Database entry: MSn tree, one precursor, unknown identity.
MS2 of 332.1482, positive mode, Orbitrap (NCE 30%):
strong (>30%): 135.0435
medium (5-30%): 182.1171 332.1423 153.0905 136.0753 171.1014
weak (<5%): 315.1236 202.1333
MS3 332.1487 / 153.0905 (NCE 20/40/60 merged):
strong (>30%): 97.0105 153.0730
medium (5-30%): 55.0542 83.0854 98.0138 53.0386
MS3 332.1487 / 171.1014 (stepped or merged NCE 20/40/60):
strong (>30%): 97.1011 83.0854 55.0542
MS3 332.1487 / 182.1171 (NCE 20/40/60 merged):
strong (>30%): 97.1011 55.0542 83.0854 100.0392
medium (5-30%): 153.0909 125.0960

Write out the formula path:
C18H22NO5+, minus C9H9NO3 gives C9H13O2+
C18H22NO5+, minus C8H6O3 gives C10H16NO2+
1. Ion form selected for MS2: [M+H]+
2. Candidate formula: C18H21NO5
3. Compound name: N-(1,3-benzodioxol-5-ylmethyl)-4,7,7-trimethyl-3-oxo-2-oxabicyclo[2.2.1]heptane-1-carboxamide
4. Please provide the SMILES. CC12CCC(C(=O)NCc3ccc4c(c3)OCO4)(OC1=O)C2(C)C
